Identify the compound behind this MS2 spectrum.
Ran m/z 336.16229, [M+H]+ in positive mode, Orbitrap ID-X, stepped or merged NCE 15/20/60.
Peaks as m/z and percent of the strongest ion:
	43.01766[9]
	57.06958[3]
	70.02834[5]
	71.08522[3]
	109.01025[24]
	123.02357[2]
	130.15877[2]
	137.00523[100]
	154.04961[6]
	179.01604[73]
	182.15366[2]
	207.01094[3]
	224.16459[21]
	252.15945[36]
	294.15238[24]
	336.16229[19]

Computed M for [M+H]+: 336.16229 - 1.0073 = 335.1550
The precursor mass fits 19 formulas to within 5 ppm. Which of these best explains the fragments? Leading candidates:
C18H25NO3S -1.5 ppm, 99%
C11H22FN7O2S +3.1 ppm, 74%
C11H25N7OS2 -3.5 ppm, 66%
Peak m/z 154.04961 is consistent with C7H8NO3+, a subformula of C18H25NO3S but not of C11H22FN7O2S.
Fragments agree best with C18H25NO3S, which has 7 rings plus double bonds and a -1.5 ppm error.
Annotated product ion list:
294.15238 C16H24NO2S+, loss of C2H2O
252.15945 C14H22NO3+, loss of C4H4S
179.01604 C9H7O2S+, loss of C9H19NO
137.00523 C7H5OS+, loss of C11H21NO2
109.01025 C6H5S+, loss of C12H21NO3
Identity: 4-acetyl-1-(2-ethylhexyl)-3-hydroxy-5-(2-thienyl)-1,5-dihydro-2H-pyrrol-2-one, C18H25NO3S, structure CCCCC(CC)CN1C(=O)C(O)=C(C(C)=O)C1c1cccs1.
